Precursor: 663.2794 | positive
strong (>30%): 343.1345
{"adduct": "[2M+Na]+", "formula": "C16H18F2N4O", "precursor_ion": "C32H36F4N8NaO2+", "instrument": "Bruker timsTOF Pro 2", "collision_energy": "20 eV", "ccs": "235.8"}
